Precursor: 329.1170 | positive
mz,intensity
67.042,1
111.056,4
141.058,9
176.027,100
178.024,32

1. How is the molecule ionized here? [M+H]+
2. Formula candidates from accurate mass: C17H17ClN4O (+1.9 ppm), C16H22Cl2N2O (-3.6 ppm), C14H20F4O2S (-7.0 ppm), C13H23F2O3PS (+7.2 ppm); 66 CHNOPSFCl formulas within 10 ppm
3. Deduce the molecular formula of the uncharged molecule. C17H17ClN4O
4. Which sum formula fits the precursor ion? C17H18ClN4O+
5. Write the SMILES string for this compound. OC1CC(NCc2ccc(Cl)c3cccnc23)C1n1cccn1
6. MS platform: Bruker timsTOF Pro 2
7. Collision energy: 40 eV
8. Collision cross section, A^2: 174.0
